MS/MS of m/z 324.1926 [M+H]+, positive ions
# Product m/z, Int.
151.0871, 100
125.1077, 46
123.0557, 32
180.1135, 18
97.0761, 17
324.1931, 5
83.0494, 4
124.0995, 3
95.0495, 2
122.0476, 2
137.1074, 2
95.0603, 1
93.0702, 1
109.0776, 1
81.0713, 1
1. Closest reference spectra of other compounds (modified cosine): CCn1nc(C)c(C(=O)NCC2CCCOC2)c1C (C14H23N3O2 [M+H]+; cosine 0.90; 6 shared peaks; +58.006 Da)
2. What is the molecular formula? C16H25N3O4
3. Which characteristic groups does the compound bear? carboxylic acid, amide, pyrazole
4. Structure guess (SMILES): C(NC(=O)c1c(C)nn(CC)c1C)C(C(=O)O)C1CCOCC1
5. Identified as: 3-[(1-ethyl-3,5-dimethyl-1H-pyrazol-4-yl)formamido]-2-(oxan-4-yl)propanoic acid
6. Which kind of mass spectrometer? Bruker timsTOF Pro 2
7. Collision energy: 40 eV
8. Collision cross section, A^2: 182.6
